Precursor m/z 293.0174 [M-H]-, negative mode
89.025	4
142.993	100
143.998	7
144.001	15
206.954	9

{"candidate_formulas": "C13H5F3N2O3 (-1.9 ppm), C10H12ClFN2O3S (+1.9 ppm), C14H9F2O3P (-3.6 ppm); 73 CHNOPSFCl formulas within 10 ppm", "formula": "C10H12ClFN2O3S", "rdbe": "5", "smiles": "O=S(=O)(Nc1ccc(F)c(Cl)c1)N1CCOCC1", "instrument": "Bruker timsTOF Pro 2", "collision_energy": "60 eV", "ccs": "157.8"}
